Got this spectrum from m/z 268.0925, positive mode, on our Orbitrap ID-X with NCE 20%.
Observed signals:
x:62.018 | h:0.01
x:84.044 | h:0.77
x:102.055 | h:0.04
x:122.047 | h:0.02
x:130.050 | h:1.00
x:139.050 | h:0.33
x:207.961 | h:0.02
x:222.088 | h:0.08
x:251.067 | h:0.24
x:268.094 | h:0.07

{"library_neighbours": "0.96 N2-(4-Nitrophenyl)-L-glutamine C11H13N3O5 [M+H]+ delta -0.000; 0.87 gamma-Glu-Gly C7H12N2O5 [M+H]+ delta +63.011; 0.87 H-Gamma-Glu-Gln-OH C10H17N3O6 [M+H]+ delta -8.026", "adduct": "[M+H]+", "formula": "C11H13N3O5", "precursor_ion": "C11H14N3O5+", "fragments": "251.067 C11H11N2O5+; 222.088 C10H12N3O3+; 139.050 C6H7N2O2+; 130.050 C5H8NO3+; 84.044 C4H6NO+", "class": "Carboxylic acids and derivatives / Amino acids, peptides, and analogues", "smiles": "NC(CCC(=O)Nc1ccc([N+](=O)[O-])cc1)C(=O)O"}
